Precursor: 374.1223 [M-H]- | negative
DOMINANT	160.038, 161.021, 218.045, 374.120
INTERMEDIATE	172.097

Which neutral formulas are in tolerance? C15H29Cl2FNO2P (-0.3 ppm), C17H20F3NO5 (+0.6 ppm), C13H27FNO6PS (+4.0 ppm), C18H19ClFN5O (+9.0 ppm), C12H18F5N5O3 (-9.1 ppm); 102 CHNOPSFCl formulas within 10 ppm
Which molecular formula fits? C17H20F3NO5
Which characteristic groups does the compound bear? carboxylic acid, amide, benzene ring, trifluoromethyl
Proposed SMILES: O=C(COc1ccccc1C(F)(F)F)NCC(C(=O)O)C1CCOCC1
MS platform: Bruker timsTOF Pro 2
Collision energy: 20/40/60 eV combined
CCS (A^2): 190.8
